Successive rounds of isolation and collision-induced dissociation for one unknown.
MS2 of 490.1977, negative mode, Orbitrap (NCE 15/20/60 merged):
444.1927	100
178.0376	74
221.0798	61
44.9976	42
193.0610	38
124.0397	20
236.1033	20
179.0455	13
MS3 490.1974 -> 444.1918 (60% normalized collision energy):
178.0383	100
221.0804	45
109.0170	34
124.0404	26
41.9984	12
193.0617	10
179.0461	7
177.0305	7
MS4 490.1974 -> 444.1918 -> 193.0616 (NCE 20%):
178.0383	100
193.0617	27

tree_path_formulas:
C27H28N3O6- -(CH2O2)-> C26H26N3O4- -(C17H17NO)-> C9H9N2O3-
1. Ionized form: [M+HCOO]-
2. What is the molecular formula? C26H27N3O4
3. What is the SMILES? COc1cn2c(cc1=O)C(=O)N(CCNC(=O)CC(c1ccccc1)c1ccccc1)CC2
